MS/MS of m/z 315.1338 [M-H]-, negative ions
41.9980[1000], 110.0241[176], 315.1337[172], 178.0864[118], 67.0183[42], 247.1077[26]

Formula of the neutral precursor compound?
C17H20N2O4
Structure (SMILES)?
CCCOc1cccc(C(=O)NCCNC(=O)c2ccco2)c1
Which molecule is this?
N-{2-[(3-propoxybenzoyl)amino]ethyl}-2-furamide
Instrument:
Orbitrap ID-X
Which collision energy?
30% (normalized)
